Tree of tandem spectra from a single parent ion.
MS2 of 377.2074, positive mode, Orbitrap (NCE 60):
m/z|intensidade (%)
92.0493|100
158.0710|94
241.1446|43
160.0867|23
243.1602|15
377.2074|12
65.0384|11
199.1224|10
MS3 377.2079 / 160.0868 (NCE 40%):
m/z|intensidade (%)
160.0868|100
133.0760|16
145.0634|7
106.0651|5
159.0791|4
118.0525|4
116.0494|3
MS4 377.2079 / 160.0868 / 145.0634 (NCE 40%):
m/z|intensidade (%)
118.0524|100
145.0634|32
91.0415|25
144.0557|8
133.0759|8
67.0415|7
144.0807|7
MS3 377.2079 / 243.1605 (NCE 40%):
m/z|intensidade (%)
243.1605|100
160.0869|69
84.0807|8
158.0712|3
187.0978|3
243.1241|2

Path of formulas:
C21H25N6O+, minus C12H15N3O gives C9H10N3+, minus CH3 gives C8H7N3+
C21H25N6O+, minus C7H6N2O gives C14H19N4+
How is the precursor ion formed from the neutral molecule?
[M+H]+
Anyone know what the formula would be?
C21H24N6O
Compound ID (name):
5,7-DIMETHYL-4-(PIPERIDIN-1-YL)-N-[(PYRIDIN-3-YL)METHYL]PYRIDO[2,3-D]PYRIMIDINE-2-CARBOXAMIDE
Propose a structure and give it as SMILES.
Cc1cc(C)c2c(N3CCCCC3)nc(C(=O)NCc3cccnc3)nc2n1
